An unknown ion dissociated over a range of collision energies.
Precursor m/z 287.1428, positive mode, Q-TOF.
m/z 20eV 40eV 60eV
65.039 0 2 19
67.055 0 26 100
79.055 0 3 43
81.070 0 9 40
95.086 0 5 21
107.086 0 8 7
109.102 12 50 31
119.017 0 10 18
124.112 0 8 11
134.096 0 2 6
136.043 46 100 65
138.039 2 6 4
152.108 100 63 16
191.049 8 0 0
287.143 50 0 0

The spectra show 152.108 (C9H14NO+) as the strongest signal at low energy, with 67.055 (C5H7+) taking its place at high energy.
{"adduct": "[M+H]+", "fragments": "152.108 C9H14NO+, 136.043 C4H10NO2S+, 124.112 C8H14N+, 119.017 C4H7O2S+, 109.102 C8H13+, 95.086 C7H11+, 81.070 C6H9+, 79.055 C6H7+", "formula": "C13H22N2O3S", "smiles": "O=C(NCCC1=CCCCC1)NC1CCS(=O)(=O)C1"}
